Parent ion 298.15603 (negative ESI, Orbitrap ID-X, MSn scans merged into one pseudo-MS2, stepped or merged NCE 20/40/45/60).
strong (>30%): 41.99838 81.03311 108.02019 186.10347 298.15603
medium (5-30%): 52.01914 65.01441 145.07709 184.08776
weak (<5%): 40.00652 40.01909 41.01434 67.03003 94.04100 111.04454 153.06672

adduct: [M-H]-
formula: C17H21N3O2
smiles: Cc1cccc(Cn2nccc2NC(=O)C2CCOCC2)c1
